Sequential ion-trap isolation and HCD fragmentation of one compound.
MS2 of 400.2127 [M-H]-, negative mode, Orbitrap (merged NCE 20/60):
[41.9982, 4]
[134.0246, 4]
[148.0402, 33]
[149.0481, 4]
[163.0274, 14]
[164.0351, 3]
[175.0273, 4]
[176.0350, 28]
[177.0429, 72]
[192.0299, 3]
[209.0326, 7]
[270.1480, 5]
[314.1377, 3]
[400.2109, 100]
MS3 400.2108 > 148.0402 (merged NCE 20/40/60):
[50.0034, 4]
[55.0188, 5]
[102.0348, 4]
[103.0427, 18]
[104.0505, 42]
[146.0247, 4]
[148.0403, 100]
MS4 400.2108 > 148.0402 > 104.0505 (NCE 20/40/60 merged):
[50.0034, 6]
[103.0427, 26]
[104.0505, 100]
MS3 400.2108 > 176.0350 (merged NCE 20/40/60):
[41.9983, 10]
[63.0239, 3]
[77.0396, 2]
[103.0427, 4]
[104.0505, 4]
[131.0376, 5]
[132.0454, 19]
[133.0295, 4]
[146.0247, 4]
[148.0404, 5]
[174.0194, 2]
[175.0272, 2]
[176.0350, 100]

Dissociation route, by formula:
C23H30NO5- -(C15H24O3)-> C8H6NO2- -(CO2)-> C7H6N-
C23H30NO5- -(C14H24O2)-> C9H6NO3-
1. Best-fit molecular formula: C23H31NO5
2. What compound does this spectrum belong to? Chartarlactam J
3. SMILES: CC1CCC2C(C)(C)C(O)C(O)CC2(C)C12Cc1c(O)cc3c(c1O2)CNC3=O
4. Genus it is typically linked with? Stachybotrys
